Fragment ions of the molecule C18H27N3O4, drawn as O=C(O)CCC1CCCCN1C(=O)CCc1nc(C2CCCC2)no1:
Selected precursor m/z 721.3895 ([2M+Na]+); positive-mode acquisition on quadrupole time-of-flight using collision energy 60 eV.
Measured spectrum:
#Product m/z	Relative (%)	Ion
162.089	16	C8H13NNaO+
180.100	4	C8H15NNaO2+
262.105	4
304.127	4	C13H19N3NaO4+
372.190	100	C18H27N3NaO4+
